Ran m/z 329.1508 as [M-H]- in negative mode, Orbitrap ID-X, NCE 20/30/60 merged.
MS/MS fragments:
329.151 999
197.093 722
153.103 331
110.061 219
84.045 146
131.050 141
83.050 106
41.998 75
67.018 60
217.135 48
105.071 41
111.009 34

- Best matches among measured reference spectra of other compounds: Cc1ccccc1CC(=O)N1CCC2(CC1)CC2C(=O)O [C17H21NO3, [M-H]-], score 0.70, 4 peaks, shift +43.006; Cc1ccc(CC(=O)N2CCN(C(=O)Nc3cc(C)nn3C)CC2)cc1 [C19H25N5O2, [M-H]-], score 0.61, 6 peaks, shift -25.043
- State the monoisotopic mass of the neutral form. 330.1580
- What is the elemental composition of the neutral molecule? C18H22N2O4
- Formula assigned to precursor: C18H21N2O4-
- Any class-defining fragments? 41.998 = cyanate
- Assigned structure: Cc1ccc(CC(=O)N2CCN(C(=O)C3CC3C(=O)O)CC2)cc1
